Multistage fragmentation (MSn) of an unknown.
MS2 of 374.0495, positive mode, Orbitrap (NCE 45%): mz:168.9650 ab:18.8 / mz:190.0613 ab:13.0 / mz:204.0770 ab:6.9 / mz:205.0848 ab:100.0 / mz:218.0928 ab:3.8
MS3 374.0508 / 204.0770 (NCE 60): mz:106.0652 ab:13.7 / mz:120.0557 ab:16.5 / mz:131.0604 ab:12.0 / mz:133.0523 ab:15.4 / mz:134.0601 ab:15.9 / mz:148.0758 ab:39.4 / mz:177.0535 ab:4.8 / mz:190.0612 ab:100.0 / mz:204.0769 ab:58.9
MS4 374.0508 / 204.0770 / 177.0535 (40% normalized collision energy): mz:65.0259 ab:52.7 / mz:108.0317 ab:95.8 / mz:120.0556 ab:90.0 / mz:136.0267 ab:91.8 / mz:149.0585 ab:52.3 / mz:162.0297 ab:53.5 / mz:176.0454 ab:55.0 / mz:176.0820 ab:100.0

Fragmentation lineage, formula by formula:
C17H17BrN3O2+, minus C7H7Br gives C10H10N3O2+, minus C2H3 gives C8H7N3O2+
Q: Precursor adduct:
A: [M+H]+
Q: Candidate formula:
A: C17H16BrN3O2
Q: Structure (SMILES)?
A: O=c1[nH]n2c(=O)c3c([nH]c2c1Cc1cccc(Br)c1)CCCC3
